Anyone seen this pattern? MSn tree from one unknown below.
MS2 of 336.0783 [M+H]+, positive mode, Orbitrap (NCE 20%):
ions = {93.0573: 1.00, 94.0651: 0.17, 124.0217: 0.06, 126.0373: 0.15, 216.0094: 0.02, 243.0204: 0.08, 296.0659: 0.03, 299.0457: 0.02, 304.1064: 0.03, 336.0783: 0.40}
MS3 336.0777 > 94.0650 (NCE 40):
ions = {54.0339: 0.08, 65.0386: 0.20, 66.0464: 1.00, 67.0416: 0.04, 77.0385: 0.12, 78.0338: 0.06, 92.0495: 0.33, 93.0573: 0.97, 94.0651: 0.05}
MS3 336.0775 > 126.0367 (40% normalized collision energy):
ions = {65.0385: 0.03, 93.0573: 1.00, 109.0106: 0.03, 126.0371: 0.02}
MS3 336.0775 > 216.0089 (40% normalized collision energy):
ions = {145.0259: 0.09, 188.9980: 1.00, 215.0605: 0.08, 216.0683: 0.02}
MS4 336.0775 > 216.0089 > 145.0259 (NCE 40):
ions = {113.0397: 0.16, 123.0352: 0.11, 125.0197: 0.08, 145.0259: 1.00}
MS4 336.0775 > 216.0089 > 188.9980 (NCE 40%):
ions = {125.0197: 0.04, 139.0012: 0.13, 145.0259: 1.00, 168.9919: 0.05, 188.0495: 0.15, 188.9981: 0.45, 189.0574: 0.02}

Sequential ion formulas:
C16H13F3N3S+ -(C10H5F3N2S)-> C6H8N+
C16H13F3N3S+ -(C10H5F3N2)-> C6H8NS+
C16H13F3N3S+ -(C7H8N2)-> C9H5F3NS+ -(C2HNS)-> C7H4F3+
C16H13F3N3S+ -(C7H8N2)-> C9H5F3NS+ -(CHN)-> C8H4F3S+
Deduce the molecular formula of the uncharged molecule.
C16H12F3N3S
Predicted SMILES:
N#CC(=C(N)Sc1ccc(N)cc1)c1ccccc1C(F)(F)F
